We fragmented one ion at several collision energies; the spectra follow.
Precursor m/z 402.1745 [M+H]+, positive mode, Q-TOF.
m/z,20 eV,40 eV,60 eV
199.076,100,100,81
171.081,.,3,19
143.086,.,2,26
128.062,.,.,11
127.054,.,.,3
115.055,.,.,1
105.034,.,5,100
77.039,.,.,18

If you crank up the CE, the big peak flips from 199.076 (C13H11O2+) to 105.034 (C7H5O+).
fragments	199.076 C13H11O2+; 171.081 C12H11O+; 143.086 C11H11+; 128.062 C10H8+; 105.034 C7H5O+; 77.039 C6H5+
formula	C22H27NO4S
smiles	Cc1oc(-c2ccccc2)c(C(=O)N2CCS(=O)(=O)C3(CCCCC3)C2)c1C
